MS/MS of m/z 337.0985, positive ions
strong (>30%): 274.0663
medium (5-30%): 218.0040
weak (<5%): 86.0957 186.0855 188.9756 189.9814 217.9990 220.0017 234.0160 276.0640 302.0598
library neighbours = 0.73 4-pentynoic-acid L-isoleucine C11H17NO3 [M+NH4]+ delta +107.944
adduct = [M+NH4]+
candidate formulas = C13H18ClNO4S (+0.5 ppm), C16H11F2NO4 (-2.9 ppm), C19H13NO2S (-6.3 ppm); 71 CHNOPSFCl formulas within 10 ppm
formula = C13H18ClNO4S
fragments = 274.0663 C12H17ClNO2S+, 218.0040 C8H9ClNO2S+
diagnostic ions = 86.0957 = leucine/isoleucine immonium
smiles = Cc1cccc(S(=O)(=O)NC(CC(C)C)C(=O)O)c1Cl
instrument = Bruker timsTOF Pro 2
collision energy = 20 eV
ccs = 246.2
